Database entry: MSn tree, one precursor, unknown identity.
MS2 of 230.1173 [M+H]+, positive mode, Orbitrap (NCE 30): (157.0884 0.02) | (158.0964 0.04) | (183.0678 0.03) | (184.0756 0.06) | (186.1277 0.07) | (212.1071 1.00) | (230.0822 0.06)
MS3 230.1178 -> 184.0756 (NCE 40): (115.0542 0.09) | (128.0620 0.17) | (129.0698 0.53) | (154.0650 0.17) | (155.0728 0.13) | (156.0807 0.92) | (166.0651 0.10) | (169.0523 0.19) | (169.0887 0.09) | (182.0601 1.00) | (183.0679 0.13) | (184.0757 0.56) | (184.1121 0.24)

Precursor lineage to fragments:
C14H16NO2+ -(C2H6O)-> C12H10NO+
1. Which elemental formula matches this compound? C14H15NO2
2. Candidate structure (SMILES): CCn1cc(-c2ccccc2)c(C(=O)O)c1C
